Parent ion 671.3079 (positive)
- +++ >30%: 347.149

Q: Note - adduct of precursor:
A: [2M+Na]+
Q: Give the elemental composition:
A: C18H20N4O2
Q: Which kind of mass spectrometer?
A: Bruker timsTOF Pro 2
Q: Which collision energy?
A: 20 eV
Q: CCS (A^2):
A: 252.5
